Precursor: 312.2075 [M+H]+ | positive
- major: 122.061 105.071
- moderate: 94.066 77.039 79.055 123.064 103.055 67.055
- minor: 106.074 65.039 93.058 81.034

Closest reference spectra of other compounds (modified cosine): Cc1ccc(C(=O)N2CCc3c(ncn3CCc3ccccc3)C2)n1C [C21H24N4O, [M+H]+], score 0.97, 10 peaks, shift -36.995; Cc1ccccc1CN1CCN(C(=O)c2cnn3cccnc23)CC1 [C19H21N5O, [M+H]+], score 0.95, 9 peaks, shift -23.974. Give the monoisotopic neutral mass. 311.1998. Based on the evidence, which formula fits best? C19H25N3O. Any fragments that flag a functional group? 77.039 = phenyl. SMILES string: Cc1ccc(CN2CCC(NC(=O)c3cc(C)[nH]c3C)C2)cc1. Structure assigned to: 2,5-dimethyl-N-{1-[(4-methylphenyl)methyl]pyrrolidin-3-yl}-1H-pyrrole-3-carboxamide. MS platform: Bruker timsTOF Pro 2. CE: 60 eV. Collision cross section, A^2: 180.2.
